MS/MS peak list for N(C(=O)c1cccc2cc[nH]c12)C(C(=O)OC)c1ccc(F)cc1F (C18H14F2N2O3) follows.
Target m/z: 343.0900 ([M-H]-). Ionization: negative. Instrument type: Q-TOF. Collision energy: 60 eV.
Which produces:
**Short (<5%)** 220.055; 227.061
**Medium (5-30%)** 113.022 [C6H3F2-]; 114.035 [C8H4N-]; 116.051 [C8H6N-]; 118.010 [C7HFN-]; 138.017 [C7H2F2N-]; 154.055; 169.041 [C10H5N2O-]; 200.052; 235.068 [C15H8FN2-]; 236.052; 237.046; 243.057; 246.060; 247.067 [C16H8FN2-]; 265.057 [C16H7F2N2-]
**Tall (>30%)** 93.014 [C6H2F-]; 141.046 [C9H5N2-]; 266.066
CCS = 178.8
